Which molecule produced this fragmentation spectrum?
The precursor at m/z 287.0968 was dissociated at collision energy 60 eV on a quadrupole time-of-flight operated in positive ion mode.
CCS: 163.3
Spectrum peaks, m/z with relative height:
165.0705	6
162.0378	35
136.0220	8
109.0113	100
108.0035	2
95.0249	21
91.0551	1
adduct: [M+H]+
formula: C14H14N4OS
groups: amide; benzene ring; pyrazole; thiazole
smiles: CC(c1nc2ccccc2s1)N(C)C(=O)c1cc[nH]n1
name: N-[1-(1,3-benzothiazol-2-yl)ethyl]-N-methyl-1H-pyrazole-3-carboxamide
